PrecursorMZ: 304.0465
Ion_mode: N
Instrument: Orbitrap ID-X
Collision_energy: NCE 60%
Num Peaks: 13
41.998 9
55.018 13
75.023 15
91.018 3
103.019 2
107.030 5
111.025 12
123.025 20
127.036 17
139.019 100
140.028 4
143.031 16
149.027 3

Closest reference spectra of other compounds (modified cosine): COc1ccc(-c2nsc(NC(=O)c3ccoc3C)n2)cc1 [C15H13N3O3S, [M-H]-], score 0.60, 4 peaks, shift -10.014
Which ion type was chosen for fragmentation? [M-H]-
Which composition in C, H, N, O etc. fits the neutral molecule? C12H13F2NO4S
Peak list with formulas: 127.036 C7H5F2-, 55.018 C3H3O-, 41.998 CNO-
Do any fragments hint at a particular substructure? 41.998 = cyanate
Candidate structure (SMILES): Cc1cc(F)c(S(=O)(=O)NC(=O)C2(C)COC2)cc1F
